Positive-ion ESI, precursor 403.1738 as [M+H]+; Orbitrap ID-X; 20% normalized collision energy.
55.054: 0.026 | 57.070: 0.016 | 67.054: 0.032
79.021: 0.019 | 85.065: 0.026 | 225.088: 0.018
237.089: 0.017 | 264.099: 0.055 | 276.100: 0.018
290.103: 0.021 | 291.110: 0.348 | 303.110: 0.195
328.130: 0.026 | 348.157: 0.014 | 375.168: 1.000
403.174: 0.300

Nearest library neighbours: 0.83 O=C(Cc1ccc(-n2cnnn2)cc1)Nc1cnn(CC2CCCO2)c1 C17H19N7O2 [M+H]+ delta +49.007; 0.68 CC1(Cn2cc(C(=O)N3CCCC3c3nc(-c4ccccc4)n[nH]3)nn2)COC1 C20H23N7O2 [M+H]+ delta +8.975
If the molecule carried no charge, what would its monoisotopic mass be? 402.1665
Elemental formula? C19H18N10O
Identify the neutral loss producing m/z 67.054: C14H12N10O
Translate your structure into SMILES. c1nn(C2CCOCC2)cc1Nc1ncc2nnn(-c3ccc4cn[nH]c4c3)c2n1
Compound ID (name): GCN2-IN-1
